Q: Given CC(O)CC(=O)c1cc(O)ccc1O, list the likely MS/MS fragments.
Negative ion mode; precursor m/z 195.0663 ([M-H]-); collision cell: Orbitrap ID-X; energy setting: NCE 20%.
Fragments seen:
<pre>
151.0397(1.00)
177.0553(0.22)
195.0656(0.05)
</pre>
